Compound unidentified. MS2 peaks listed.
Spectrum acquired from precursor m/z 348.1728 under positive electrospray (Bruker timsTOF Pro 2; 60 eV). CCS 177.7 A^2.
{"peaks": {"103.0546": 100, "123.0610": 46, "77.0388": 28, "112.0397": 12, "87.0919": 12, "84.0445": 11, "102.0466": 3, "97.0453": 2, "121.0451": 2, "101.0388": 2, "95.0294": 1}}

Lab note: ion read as [M+H]+, so M = 348.1728 - 1.0073 = 347.1655 Da.
Candidates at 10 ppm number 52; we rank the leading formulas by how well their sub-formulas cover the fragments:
C18H22FN3O3 +2.9 ppm, 100%
C11H19F2N9O2 +7.3 ppm, 100%
C13H20F3N7O -7.5 ppm, 100%
Candidates C18H22FN3O3 and C11H19F2N9O2 share identical fragment coverage; final call C18H22FN3O3 (+2.9 ppm, RDBE 9).
Main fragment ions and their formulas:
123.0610 C8H8F+, loss of C10H15N3O3
112.0397 C5H6NO2+, loss of C13H17FN2O
103.0546 C8H7+, loss of C10H16FN3O3
87.0919 C4H11N2+, loss of C14H12FNO3
84.0445 C4H6NO+, loss of C14H17FN2O2
77.0388 C6H5+, loss of C12H18FN3O3; phenyl
Suggested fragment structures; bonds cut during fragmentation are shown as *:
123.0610 *C(C)c1ccccc1F
112.0397 *CN1C(=O)CCC1=O
103.0546 *c1ccccc1C(*)C
87.0919 *N1CCN(*)CC1
Identified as 1-(2-{4-[1-(2-fluorophenyl)ethyl]piperazin-1-yl}-2-oxoethyl)pyrrolidine-2,5-dione (C18H22FN3O3); SMILES: CC(c1ccccc1F)N1CCN(C(=O)CN2C(=O)CCC2=O)CC1
